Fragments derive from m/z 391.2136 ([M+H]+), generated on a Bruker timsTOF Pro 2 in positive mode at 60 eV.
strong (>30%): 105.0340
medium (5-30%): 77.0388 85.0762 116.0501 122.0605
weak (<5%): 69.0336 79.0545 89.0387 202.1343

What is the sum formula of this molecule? C23H26N4O2
2D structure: CC(CC(=O)N1CCN(Cc2ccc(C#N)cc2)CC1)NC(=O)c1ccccc1
